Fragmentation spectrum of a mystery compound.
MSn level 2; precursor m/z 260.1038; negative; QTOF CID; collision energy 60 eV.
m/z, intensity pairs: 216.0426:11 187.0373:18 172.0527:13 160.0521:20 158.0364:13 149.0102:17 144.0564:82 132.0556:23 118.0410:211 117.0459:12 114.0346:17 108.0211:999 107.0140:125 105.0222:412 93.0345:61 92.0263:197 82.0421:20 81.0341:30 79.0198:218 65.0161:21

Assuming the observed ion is [M-H]-, M is 260.1038 + 1.0073 = 261.1111 Da.
formula_candidates=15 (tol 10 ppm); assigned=C13H15N3O3; error=-1.0 ppm; rdbe=8
Taking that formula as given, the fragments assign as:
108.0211 C4H2N3O-, loss of C9H12O2
93.0345 C6H5O-, loss of C7H9N3O2
92.0263 C4H2N3-, loss of C9H12O3
Interpreted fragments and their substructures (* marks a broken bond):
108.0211 *C(=O)Nc1cc[nH]n1
Annotation: CCOc1ccc(C(=O)Nc2cc[nH]n2)cc1OC, C13H15N3O3
